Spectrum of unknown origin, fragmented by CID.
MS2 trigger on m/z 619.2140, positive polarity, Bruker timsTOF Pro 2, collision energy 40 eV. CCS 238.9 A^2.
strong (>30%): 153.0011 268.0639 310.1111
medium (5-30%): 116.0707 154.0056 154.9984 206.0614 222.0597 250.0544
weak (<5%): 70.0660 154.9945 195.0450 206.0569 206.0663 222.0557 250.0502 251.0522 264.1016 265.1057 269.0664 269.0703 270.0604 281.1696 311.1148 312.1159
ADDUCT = [2M+H]+
FORMULA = C15H19NO4S
GROUPS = carboxylic acid, amide, benzene ring, pyrrolidine
SMILES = CC(C)S(=O)c1ccc(C(=O)N2CCCC2C(=O)O)cc1
